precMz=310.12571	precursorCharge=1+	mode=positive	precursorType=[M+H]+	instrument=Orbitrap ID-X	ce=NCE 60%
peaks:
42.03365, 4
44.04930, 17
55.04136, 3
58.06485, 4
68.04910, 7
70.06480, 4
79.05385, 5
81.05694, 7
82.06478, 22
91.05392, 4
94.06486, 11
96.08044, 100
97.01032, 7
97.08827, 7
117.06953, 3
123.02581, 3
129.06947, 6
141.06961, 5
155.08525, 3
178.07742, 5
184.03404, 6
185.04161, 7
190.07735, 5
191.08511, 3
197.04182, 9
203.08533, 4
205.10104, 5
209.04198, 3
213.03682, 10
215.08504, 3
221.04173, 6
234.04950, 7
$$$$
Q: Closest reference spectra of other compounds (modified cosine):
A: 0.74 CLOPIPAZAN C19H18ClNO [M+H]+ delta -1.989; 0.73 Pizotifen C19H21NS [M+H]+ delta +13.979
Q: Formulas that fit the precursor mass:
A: C11H15N7O4 (-0.4 ppm), C19H19NOS (-1.0 ppm), C10H19F4NO5 (-4.9 ppm); 16 CHNOPSFCl formulas within 5 ppm
Q: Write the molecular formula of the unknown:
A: C19H19NOS
Q: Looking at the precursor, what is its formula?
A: C19H20NOS+
Q: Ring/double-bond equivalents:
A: 11
Q: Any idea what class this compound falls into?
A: Cycloheptathiophenes
Q: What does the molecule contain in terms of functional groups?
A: ketone, tertiary amine, benzene ring, thiophene
Q: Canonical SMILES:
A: CN1CCC(=C2c3ccccc3CC(=O)c3sccc32)CC1
Q: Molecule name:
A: ketotifen
